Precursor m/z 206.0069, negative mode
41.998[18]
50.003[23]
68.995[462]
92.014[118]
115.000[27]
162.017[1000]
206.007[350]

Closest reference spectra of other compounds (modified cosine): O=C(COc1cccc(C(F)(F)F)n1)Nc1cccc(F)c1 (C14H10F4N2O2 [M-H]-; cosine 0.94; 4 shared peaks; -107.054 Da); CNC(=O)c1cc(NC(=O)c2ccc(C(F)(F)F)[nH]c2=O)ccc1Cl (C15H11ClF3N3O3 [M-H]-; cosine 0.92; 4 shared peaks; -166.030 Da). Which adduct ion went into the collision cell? [M-H]-. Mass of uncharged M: 207.0143. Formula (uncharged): C7H4F3NO3. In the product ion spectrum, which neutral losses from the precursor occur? CO2 (carbon dioxide) to 162.017. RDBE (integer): 5. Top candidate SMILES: O=C(O)c1ccc(C(F)(F)F)[nH]c1=O. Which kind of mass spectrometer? Orbitrap ID-X. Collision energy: NCE 20/30/60 merged.
